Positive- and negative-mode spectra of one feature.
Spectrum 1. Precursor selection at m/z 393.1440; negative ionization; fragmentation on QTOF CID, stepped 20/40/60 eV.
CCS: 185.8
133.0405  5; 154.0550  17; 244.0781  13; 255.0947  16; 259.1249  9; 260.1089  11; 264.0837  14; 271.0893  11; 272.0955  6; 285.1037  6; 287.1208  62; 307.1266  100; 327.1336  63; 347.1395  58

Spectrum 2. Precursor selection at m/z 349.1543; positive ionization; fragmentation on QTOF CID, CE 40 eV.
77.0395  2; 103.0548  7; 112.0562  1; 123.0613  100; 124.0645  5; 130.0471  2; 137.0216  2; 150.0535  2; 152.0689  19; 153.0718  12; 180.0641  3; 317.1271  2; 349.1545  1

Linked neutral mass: 348.1458 from 393.1440 as [M+HCOO]-; 348.1470 from 349.1543 as [M+H]+
Formula: C16H20F4N2O2
Fragments: from the [M+H]+ precursor, 180.0641 C7H9F3NO+; 152.0689 C6H9F3N+; 103.0548 C8H7+
Smiles: O=C(NCc1ccc(F)c(COC)c1)C1CN(C)CC1C(F)(F)F
